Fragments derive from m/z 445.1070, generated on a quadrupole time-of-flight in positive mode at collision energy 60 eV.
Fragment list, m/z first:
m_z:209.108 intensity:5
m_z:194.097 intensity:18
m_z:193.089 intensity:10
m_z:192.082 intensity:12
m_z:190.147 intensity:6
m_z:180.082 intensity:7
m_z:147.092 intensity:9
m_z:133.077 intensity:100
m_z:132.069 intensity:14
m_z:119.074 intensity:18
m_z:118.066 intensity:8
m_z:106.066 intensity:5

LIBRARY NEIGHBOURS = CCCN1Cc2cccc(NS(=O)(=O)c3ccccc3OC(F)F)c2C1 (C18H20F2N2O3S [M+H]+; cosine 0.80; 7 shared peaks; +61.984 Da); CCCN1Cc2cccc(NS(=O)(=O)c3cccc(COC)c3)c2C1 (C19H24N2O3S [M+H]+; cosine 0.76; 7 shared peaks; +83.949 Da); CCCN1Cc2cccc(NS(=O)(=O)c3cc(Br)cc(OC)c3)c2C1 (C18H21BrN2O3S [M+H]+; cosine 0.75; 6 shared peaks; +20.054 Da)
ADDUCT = [M+H]+
FORMULA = C19H22F2N2O4S2
SMILES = CCCCN1Cc2cccc(NS(=O)(=O)c3ccccc3S(=O)(=O)C(F)F)c2C1
